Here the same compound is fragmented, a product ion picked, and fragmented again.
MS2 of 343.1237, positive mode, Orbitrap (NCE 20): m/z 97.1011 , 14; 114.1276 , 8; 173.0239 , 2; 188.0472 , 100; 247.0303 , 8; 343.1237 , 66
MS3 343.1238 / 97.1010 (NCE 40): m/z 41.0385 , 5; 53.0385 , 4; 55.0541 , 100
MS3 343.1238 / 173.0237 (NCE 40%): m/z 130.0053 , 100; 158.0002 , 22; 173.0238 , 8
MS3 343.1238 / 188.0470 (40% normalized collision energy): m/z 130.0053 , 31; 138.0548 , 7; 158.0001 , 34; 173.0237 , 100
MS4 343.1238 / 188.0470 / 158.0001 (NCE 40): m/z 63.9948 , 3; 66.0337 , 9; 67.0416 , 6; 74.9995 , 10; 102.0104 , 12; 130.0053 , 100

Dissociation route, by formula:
C16H24ClN2O2S+, minus C9H11ClN2O2S gives C7H13+
C16H24ClN2O2S+, minus C9H16NS gives C7H8ClNO2+
C16H24ClN2O2S+, minus C8H13NS gives C8H11ClNO2+, minus C2H6 gives C6H5ClNO2+
1. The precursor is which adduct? [M+H]+
2. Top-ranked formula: C16H23ClN2O2S
3. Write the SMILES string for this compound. COc1cc(NC(=S)NC2CCCCCC2)c(OC)cc1Cl
